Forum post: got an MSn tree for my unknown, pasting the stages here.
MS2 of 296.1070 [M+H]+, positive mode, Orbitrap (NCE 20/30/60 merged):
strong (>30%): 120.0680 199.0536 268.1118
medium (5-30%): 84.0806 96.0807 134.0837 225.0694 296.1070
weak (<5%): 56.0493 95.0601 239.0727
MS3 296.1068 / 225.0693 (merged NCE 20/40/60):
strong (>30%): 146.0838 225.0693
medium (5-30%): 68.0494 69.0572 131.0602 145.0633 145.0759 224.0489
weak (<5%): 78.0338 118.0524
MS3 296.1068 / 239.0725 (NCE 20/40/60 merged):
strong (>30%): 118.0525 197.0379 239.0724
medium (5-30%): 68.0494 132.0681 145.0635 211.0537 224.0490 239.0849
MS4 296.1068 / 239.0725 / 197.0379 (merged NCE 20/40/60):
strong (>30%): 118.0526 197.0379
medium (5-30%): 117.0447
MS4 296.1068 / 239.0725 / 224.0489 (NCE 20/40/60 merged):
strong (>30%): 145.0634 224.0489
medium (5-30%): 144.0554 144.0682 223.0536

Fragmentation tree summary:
C13H18N3O3S+, minus C3H5NO gives C10H13N2O2S+
FORMULA	C13H17N3O3S
SMILES	CS(=O)(=O)c1ccc(N2CCN(C3CC3)C(=O)C2)nc1
NAME	1-cyclopropyl-4-(5-methanesulfonylpyridin-2-yl)piperazin-2-one
